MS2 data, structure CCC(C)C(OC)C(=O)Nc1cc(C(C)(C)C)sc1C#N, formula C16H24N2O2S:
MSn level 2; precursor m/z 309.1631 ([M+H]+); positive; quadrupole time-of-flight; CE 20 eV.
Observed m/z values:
(309.1633,3) (C16H25N2O2S+)
(277.1370,11) (C15H21N2OS+)
(235.1267,2) (C13H19N2S+)
(207.0588,10) (C10H11N2OS+)
(181.0797,39) (C9H13N2S+)
(101.0966,100) (C6H13O+)
(69.0704,8) (C5H9+)
